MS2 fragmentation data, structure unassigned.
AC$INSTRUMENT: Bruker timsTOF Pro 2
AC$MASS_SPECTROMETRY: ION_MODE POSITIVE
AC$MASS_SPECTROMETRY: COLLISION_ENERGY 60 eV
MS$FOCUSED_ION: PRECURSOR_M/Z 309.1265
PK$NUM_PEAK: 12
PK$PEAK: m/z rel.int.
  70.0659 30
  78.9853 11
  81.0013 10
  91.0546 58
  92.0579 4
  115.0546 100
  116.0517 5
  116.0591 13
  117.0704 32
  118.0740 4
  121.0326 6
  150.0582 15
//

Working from [M+H]+: M = 309.1265 - 1.0073 = 308.1192 Da.
Considering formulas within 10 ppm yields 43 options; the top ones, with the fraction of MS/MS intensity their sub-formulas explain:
C15H20N2O3S -0.8 ppm, 100%
C8H17FN8O2S +4.2 ppm, 100%
C15H17FN2O4 +6.5 ppm, 96%
C11H19F2N4O2P -7.0 ppm, 100%
Parsimony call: C15H20N2O3S (-0.8 ppm, RDBE 7) beats C8H17FN8O2S, which covers the fragments equally but needs more heteroatom kinds.
Fragment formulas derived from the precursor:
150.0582 C5H12NO2S+, loss of C10H9NO
117.0704 C9H9+, loss of C6H12N2O3S
115.0546 C9H7+, loss of C6H14N2O3S
91.0546 C7H7+, loss of C8H14N2O3S; benzyl/tropylium
70.0659 C4H8N+, loss of C11H13NO3S; pyrrolinium (proline/pyrrolidine immonium)
Answer: C15H20N2O3S, CS(=O)(=O)C1CCN(C(=O)NCC2Cc3ccccc32)C1
